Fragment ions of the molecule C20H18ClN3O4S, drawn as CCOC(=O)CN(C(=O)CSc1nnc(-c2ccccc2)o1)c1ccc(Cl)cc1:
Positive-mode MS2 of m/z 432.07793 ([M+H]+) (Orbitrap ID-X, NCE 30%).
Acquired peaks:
m=103.05406 h=22; m=105.03340 h=19; m=140.02609 h=4 [C7H7ClN+]; m=145.03950 h=3 [C8H5N2O+]; m=159.05507 h=100; m=208.01595 h=7 [C10H7ClNO2+]; m=219.02231 h=21 [C10H7N2O2S+]; m=358.04059 h=5 [C17H13ClN3O2S+]
